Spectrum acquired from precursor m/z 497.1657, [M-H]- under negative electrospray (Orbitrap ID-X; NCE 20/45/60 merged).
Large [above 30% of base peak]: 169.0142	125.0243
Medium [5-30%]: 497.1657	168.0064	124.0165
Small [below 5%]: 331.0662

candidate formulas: C27H34Cl2F2S (+0.7 ppm), C23H35ClF3O2PS (-1.3 ppm), C23H30O12 (-1.5 ppm), C25H33ClF2N2S2 (-2.4 ppm), C19H31F5O7S (+3.8 ppm); 196 CHNOPSFCl formulas within 5 ppm
formula: C23H30O12
precursor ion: C23H29O12-
diagnostic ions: 169.0142 = gallate
name: cypellocarpin A
smiles: CC(C)(O)C1CC=C(C(=O)OCC2OC(Oc3cc(C(=O)O)cc(O)c3O)C(O)C(O)C2O)CC1
